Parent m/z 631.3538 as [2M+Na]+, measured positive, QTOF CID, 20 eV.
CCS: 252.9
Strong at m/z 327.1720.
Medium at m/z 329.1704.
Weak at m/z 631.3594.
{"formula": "C14H28N2O3S", "rdbe": "2"}
